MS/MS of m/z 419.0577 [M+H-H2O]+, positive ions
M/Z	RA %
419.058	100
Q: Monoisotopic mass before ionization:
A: 436.0609
Q: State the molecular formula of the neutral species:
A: C19H13BClF3N2O4
Q: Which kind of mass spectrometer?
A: Orbitrap ID-X
Q: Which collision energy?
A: NCE 20
